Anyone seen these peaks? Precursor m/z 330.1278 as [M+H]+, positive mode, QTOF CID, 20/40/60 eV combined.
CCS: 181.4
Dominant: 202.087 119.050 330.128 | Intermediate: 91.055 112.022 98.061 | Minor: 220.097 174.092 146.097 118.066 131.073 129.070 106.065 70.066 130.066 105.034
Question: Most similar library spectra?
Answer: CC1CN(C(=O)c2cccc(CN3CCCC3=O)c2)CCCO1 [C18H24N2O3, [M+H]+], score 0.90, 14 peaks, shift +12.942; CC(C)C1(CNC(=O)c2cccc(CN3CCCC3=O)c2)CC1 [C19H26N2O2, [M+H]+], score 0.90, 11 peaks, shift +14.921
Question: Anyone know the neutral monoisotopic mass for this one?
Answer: 329.1198
Question: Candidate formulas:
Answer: C11H25Cl2N5S (-0.8 ppm), C17H19N3O2S (+2.2 ppm), C14H17F6NO (-2.8 ppm), C16H24ClNO2S (-3.4 ppm); 54 CHNOPSFCl formulas within 10 ppm
Question: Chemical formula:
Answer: C17H19N3O2S
Question: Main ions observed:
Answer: 202.087 C12H12NO2+, 174.092 C11H12NO+, 119.050 C8H7O+, 112.022 C5H6NS+, 98.061 C5H8NO+, 91.055 C7H7+
Question: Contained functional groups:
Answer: amide, lactam, benzene ring, thiazole
Question: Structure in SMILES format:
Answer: Cc1csc(CNC(=O)c2cccc(CN3CCCC3=O)c2)n1
